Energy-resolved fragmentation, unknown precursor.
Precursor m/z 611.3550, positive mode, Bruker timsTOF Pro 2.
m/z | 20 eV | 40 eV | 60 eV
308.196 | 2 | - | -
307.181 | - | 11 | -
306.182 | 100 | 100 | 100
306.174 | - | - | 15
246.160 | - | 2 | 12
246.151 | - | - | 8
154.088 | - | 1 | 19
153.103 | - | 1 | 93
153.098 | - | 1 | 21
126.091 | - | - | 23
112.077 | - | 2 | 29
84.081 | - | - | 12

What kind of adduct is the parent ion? [2M+H]+
Which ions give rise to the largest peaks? 306.182 C16H24N3O3+, 246.160 C14H20N3O+, 154.088 C8H12NO2+, 153.103 C8H13N2O+, 126.091 C7H12NO+, 112.077 C6H10NO+, 84.081 C5H10N+
Provide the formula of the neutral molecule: C16H23N3O3
Inferred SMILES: c1cc(=O)n(CCC)cc1NC(=O)C1CCCN(C(C)=O)C1
